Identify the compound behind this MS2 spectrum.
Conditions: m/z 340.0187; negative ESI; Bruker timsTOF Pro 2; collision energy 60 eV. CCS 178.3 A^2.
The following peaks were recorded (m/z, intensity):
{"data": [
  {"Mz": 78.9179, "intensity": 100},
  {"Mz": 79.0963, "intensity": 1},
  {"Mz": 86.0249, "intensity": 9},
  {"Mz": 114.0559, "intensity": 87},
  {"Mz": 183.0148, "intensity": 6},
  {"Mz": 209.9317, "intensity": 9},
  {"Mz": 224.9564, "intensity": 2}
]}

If [M-H]- is correct, the neutral compound is 340.0187 + 1.0073 = 341.0260 Da.
Allowing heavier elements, C14H16BrNO4 fits at -0.9 ppm (RDBE 7).
Interpreting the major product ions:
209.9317 C8H3BrO2-, loss of C6H12NO2
114.0559 C5H8NO2-, loss of C9H7BrO2
86.0249 C3H4NO2-, loss of C11H11BrO2
78.9179 Br-, loss of C14H15NO4; bromide
Putative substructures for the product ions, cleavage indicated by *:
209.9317 *Oc1ccc(Br)c(CC(*)=O)c1
114.0559 *N(CC(=O)O)C1CC1
Best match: COc1ccc(Br)c(CC(=O)N(CC(=O)O)C2CC2)c1 [C14H16BrNO4]
